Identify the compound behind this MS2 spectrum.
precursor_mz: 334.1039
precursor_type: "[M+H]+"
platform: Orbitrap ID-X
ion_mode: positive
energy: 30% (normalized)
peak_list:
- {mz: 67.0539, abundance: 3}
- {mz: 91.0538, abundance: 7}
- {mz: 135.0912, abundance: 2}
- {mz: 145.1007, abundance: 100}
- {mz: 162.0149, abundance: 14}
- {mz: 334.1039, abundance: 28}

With [M+H]+ as the ion type, we get M = 334.1039 - 1.0073 = 333.0966.
formula_candidates=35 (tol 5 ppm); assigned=C16H19N3OS2; error=-1.0 ppm; rdbe=9
Taking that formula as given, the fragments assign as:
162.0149 C4H8N3S2+, loss of C12H12O
145.1007 C11H13+, loss of C5H7N3OS2
91.0538 C7H7+, loss of C9H13N3OS2
67.0539 C5H7+, loss of C11H13N3OS2
Cleavage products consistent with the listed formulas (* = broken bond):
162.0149 *Nc1nnc(SCC)s1
145.1007 *C1(c2ccccc2)CCCC1
67.0539 *C1(*)CCCC1
What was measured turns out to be CCSc1nnc(NC(=O)C2(c3ccccc3)CCCC2)s1, i.e. C16H19N3OS2.
